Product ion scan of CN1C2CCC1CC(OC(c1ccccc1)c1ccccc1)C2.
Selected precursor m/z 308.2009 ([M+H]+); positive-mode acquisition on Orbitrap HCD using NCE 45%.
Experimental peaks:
No. | Product m/z | height | Annotation
1 | 98.0963 | 4 | C6H12N+
2 | 140.1069 | 4 | C8H14NO+
3 | 142.1226 | 5 | C8H16NO+
4 | 165.0699 | 3 | C13H9+
5 | 167.0854 | 100 | C13H11+
6 | 308.2007 | 9 | C21H26NO+
